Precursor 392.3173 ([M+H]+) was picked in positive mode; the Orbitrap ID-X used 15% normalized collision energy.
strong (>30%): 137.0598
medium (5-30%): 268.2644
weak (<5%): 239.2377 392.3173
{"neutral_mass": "391.3086", "precursor_ion": "C24H42NO3+", "fragments": "268.2644 C17H34NO+, 239.2377 C16H31O+, 137.0598 C8H9O2+", "formula": "C24H41NO3", "rdbe": "5", "class": "Phenols", "groups": "amide; phenol; methoxy; benzene ring; long alkyl chain", "smiles": "CCCCCCCCCCCCCCCC(=O)NCc1ccc(O)c(OC)c1", "name": "Palvanil"}
